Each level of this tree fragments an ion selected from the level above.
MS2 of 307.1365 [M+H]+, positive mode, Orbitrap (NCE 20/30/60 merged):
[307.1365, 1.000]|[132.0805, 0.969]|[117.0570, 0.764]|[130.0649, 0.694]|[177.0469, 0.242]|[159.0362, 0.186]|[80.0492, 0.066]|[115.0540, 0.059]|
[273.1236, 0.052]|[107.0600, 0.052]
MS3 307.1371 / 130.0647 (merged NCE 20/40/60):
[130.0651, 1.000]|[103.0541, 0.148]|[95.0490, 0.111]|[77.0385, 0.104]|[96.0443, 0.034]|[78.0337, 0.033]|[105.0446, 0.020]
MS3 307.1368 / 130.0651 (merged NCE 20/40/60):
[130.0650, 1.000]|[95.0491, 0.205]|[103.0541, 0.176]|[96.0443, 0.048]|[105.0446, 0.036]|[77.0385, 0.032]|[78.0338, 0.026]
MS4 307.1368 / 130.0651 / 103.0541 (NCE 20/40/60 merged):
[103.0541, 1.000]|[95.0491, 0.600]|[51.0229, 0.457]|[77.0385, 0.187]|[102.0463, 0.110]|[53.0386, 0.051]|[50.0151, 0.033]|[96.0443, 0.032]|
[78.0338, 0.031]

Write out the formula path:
C15H17F2N4O+, minus C6H9F2N3O gives C9H8N+, minus CHN gives C8H7+
So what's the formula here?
C15H16F2N4O
Canonical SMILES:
Cn1nc(C(=O)NC(c2cccnc2)C2CC2)cc1C(F)F
